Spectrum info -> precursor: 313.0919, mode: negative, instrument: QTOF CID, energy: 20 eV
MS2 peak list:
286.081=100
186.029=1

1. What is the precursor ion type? [M-H]-
2. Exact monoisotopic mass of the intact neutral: 314.0991
3. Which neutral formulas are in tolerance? C13H13F3N4O2 (+0.4 ppm), C10H14F4N4O3 (-3.3 ppm), C10H22N2O5S2 (+6.9 ppm), C15H20ClFN2S (-8.9 ppm); 56 CHNOPSFCl formulas within 10 ppm
4. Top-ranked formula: C13H13F3N4O2
5. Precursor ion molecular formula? C13H12F3N4O2-
6. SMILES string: O=C(N)C1C(C)OCCN1c1nc(C(F)(F)F)ccc1C#N
